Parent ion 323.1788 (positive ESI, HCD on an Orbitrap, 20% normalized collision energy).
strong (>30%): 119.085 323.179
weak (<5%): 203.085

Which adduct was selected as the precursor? [M+H]+
Q: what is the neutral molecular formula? C17H26N2O2S
Which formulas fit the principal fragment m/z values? 119.085 C9H11+
RDB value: 6
Top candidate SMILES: Cc1ccc(C)c(CN2CCCC(NS(=O)(=O)C3CC3)C2)c1
Identity: N-{1-[(2,5-dimethylphenyl)methyl]piperidin-3-yl}cyclopropanesulfonamide
